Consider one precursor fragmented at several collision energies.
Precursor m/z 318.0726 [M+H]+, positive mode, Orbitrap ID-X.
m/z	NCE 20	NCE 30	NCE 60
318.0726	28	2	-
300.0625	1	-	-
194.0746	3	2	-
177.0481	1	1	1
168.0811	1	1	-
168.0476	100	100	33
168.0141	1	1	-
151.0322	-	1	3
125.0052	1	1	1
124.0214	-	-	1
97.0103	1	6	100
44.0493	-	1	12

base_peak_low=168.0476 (C8H10NOS+); base_peak_high=97.0103 (C5H5S+)
Assigned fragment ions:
168.0476 C8H10NOS+, 97.0103 C5H5S+, 44.0493 C2H6N+
Neutral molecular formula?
C15H15N3OS2
Structural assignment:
O=C(Cc1cccs1)NCCn1ccc(-c2ccsc2)n1
